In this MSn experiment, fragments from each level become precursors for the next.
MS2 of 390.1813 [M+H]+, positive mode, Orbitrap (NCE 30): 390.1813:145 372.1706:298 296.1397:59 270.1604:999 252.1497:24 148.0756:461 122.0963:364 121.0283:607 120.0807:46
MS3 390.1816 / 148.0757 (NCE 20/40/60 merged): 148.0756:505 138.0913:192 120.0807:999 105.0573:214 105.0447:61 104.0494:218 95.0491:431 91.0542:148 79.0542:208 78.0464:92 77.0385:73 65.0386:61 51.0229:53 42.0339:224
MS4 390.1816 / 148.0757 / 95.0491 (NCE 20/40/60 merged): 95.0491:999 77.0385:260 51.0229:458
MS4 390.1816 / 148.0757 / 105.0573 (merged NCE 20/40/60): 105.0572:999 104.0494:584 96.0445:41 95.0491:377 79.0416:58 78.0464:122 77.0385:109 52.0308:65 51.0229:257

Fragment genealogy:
C23H24N3O3+, minus C14H14N2O2 gives C9H10NO+, minus C3H3N gives C6H7O+
C23H24N3O3+, minus C14H14N2O2 gives C9H10NO+, minus C2H3O gives C7H7N+
Molecular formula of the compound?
C23H23N3O3
Chemical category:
Benzenoids > Benzene and substituted derivatives > Anilides
What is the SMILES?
Cc1ccc(NC(=O)c2cccc(N(C)C)c2)cc1NC(=O)c1ccc(O)cc1
